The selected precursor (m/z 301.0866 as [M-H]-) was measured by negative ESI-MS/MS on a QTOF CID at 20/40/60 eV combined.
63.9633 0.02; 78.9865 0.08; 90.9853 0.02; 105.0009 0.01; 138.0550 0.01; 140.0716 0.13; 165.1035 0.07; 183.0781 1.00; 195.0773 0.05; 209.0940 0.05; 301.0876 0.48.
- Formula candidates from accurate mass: C12H18N2O5S (+0.8 ppm), C10H20FO7P (+2.7 ppm), C9H16F2N2O7 (+4.4 ppm), C10H15FN6O2S (-7.4 ppm); 57 CHNOPSFCl formulas within 10 ppm
- Molecular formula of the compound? C12H18N2O5S
- Which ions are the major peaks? 209.0940 C10H13N2O3-; 195.0773 C9H11N2O3-; 183.0781 C8H11N2O3-; 165.1035 C9H13N2O-; 140.0716 C7H10NO2-; 78.9865 CH3O2S-
- Proposed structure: O=C(O)C1C2CCN(C(=O)N3CCS(=O)(=O)CC3)CC21
- Assigned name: 3-(1,1-dioxo-1lambda6-thiomorpholine-4-carbonyl)-3-azabicyclo[4.1.0]heptane-7-carboxylic acid
